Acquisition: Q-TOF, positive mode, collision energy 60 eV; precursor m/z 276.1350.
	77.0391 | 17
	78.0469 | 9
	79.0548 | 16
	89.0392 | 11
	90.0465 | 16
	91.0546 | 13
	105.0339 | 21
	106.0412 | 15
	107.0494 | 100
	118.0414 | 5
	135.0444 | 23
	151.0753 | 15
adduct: [M+H]+
neutral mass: 275.1270
formula: C14H17N3O3
smiles: COc1ccc(CN(C)c2cc(O)ncn2)cc1OC
